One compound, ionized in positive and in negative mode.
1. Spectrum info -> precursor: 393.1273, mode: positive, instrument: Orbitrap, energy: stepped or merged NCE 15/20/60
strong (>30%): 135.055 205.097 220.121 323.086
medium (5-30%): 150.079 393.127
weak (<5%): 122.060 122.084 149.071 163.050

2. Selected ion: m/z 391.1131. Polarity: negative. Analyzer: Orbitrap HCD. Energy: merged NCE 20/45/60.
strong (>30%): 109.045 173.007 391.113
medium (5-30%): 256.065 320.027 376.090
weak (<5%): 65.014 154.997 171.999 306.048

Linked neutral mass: 392.1200 from 393.1273 as [M+H]+; 392.1204 from 391.1131 as [M-H]-
{"formula": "C19H21FN2O4S", "fragments": "from the [M-H]- precursor, 376.090 C18H17FN2O4S-, 320.027 C14H9FN2O4S-, 256.065 C11H14NO4S-, 109.045 C7H6F-", "smiles": "Cc1cc(F)ccc1S(=O)(=O)Nc1ccc2c(c1)N(C)C(=O)C(C)(C)CO2"}
